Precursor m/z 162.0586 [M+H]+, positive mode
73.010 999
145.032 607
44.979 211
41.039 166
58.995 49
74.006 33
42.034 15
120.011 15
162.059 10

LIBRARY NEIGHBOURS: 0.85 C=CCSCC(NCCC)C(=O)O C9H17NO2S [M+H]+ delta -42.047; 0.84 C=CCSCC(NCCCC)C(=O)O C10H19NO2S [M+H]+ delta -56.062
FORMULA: C6H11NO2S
PRECURSOR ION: C6H12NO2S+
FRAGMENTS: 145.032 C6H9O2S+, 74.006 C2H4NS+, 73.010 C3H5S+, 58.995 C2H3S+, 44.979 CHS+, 41.039 C3H5+
NEUTRAL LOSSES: H3N (ammonia) to 145.032
SMILES: C=CCSCC(N)C(=O)O
NAME: S-allyl-L-cysteine
MAIN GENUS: Allium
INSTRUMENT: Orbitrap ID-X
COLLISION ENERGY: NCE 15/20/60 merged
